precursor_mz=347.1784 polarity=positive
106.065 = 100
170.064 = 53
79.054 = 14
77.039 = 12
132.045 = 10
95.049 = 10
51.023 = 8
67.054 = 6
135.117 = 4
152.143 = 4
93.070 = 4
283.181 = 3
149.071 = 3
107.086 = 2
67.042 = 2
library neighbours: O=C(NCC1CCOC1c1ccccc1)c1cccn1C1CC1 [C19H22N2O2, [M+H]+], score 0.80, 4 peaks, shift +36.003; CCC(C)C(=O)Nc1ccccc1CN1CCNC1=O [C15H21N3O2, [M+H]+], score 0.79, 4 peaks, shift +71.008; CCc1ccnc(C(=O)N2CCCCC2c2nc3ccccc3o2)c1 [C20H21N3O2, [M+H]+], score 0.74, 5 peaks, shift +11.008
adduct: [M+H]+
candidate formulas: C11H22N8O5 (-0.6 ppm), C19H26N2O2S (-1.1 ppm), C15H29ClF2O4 (-3.2 ppm); 27 CHNOPSFCl formulas within 5 ppm
formula: C19H26N2O2S
fragments: 170.064 C8H12NOS+, 106.065 C7H8N+, 79.054 C6H7+
diagnostic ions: 77.039 = phenyl
smiles: C1CC2C3CC(NC(=O)Nc4ccccc4C[S+](C)[O-])C(C3)C2C1
instrument: Orbitrap ID-X, MSn scans merged into one pseudo-MS2
collision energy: NCE 15/20/40/60 merged
